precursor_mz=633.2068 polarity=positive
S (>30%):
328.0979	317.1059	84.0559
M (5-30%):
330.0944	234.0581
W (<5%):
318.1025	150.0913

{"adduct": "[2M+H]+", "formula": "C15H16N4O2S", "fragments": "234.0581 C12H12NO2S+; 84.0559 C3H6N3+", "groups": "ester; aniline nitrogen; benzene ring; thiophene", "name": "ethyl 5-{[(4-methyl-4H-1,2,4-triazol-3-yl)methyl]amino}-1-benzothiophene-2-carboxylate", "smiles": "CCOC(=O)c1cc2cc(NCc3nncn3C)ccc2s1", "instrument": "Bruker timsTOF Pro 2", "collision_energy": "40 eV", "ccs": "251.6"}
